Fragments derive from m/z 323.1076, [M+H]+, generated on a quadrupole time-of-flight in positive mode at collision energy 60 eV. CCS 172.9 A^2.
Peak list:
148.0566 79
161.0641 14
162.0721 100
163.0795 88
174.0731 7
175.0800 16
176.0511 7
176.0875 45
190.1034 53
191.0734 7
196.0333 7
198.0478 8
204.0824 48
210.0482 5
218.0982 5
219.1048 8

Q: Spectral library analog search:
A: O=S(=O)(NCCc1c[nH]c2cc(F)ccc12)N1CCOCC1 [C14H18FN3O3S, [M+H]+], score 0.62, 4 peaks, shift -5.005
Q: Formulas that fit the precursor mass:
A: C15H16ClFN4O (+2.0 ppm), C10H21F2O7P (+3.2 ppm), C10H16F2N6O2S (-6.3 ppm), C20H18O2S (-7.5 ppm), C7H17F3N6O3S (-9.8 ppm); 68 CHNOPSFCl formulas within 10 ppm
Q: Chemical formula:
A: C15H16ClFN4O
Q: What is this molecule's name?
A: 1-(8-chloro-6-fluoro-5-methyl-1,2,3,4-tetrahydroquinolin-1-yl)-2-(1H-1,2,4-triazol-1-yl)propan-1-one
Q: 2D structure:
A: Cc1c(F)cc(Cl)c2c1CCCN2C(=O)C(C)n1cncn1
